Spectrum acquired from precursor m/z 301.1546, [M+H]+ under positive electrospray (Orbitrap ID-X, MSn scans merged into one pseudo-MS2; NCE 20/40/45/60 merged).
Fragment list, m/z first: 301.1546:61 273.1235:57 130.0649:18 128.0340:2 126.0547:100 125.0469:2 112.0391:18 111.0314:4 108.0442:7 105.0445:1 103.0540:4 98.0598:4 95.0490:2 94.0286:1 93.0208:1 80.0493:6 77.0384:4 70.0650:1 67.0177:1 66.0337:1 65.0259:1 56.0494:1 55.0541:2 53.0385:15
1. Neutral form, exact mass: 300.1474
2. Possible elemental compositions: C17H20N2O3 (-0.2 ppm), C9H22ClFN6O2 (-1.2 ppm), C11H26Cl2N4O (-3.5 ppm), C12H20F4N2O2 (+4.1 ppm); 16 CHNOPSFCl formulas within 5 ppm
3. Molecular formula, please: C17H20N2O3
4. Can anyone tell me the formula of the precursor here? C17H21N2O3+
5. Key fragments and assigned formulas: 273.1235 C15H17N2O3+; 130.0649 C9H8N+; 126.0547 C6H8NO2+; 108.0442 C6H6NO+; 80.0493 C5H6N+
6. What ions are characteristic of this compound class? 77.0384 = phenyl
7. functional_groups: amide; benzene ring; pyridine
8. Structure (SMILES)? CCOc1cn(C)c(C(=O)Nc2ccccc2CC)cc1=O
